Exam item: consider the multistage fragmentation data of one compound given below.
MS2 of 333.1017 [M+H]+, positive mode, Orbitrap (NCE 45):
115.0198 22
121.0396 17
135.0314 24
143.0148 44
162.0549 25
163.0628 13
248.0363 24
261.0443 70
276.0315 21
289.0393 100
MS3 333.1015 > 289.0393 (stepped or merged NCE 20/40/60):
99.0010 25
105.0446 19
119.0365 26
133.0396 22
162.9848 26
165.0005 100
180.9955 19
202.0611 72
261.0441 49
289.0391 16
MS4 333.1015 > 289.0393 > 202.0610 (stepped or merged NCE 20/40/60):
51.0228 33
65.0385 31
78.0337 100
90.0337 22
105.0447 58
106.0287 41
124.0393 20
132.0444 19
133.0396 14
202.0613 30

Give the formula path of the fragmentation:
C15H17N4O3S+ -(C3H8)-> C12H9N4O3S+
{"formula": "C15H16N4O3S", "smiles": "CCOc1cccc(-c2nn3c(=O)c(C)nnc3s2)c1OCC", "name": "7-(2,3-diethoxyphenyl)-3-methyl-4H-[1,3,4]thiadiazolo[2,3-c][1,2,4]triazin-4-one"}
